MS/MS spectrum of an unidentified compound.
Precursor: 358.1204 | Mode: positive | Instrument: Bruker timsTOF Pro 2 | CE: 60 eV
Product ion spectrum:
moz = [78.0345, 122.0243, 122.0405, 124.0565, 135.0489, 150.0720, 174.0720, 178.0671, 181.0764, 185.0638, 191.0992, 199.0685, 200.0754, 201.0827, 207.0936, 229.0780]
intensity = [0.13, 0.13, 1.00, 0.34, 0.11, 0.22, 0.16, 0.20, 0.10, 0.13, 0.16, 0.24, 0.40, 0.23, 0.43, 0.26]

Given [M+H]+, one obtains M = 358.1204 - 1.0073 = 357.1131 Da.
A 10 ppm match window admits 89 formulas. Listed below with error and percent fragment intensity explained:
C9H18F2N7O4P +1.5 ppm, 100%
C12H20N7O2PS -1.6 ppm, 100%
C18H16FN3O4 +1.8 ppm, 100%
Coverage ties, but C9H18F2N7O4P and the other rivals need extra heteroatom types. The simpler C18H16FN3O4 is right (+1.8 ppm; RDBE 12).
Sub-formulas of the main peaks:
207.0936 C11H12FN2O+, loss of C7H5NO3
191.0992 C11H12FN2+, loss of C7H5NO4
178.0671 C10H9FNO+, loss of C8H8N2O3
150.0720 C9H9FN+, loss of C9H8N2O4
135.0489 C8H6FN+, loss of C10H11N2O4
124.0565 C7H7FN+, loss of C11H10N2O4
122.0405 C7H5FN+, loss of C11H12N2O4
These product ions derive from CN(C(=O)c1ccc(C(=O)O)nc1)C1CCN(c2ccccc2F)C1=O, molecular formula C18H16FN3O4.
